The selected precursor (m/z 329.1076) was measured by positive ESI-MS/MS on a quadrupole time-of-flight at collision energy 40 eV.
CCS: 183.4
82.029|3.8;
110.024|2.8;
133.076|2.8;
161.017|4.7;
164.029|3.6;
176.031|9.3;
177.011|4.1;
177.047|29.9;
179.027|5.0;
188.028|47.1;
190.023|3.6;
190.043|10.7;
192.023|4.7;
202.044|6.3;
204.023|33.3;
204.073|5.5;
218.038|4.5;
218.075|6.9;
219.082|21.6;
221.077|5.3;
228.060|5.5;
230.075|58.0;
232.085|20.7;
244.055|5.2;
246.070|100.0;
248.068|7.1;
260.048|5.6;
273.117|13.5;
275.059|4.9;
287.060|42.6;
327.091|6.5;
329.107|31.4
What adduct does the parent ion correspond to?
[M+H]+
Chemical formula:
C16H16N4O2S
Structural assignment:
Cc1cc(C(=O)Nc2ccc3nc(N4CCCC4)sc3c2)on1
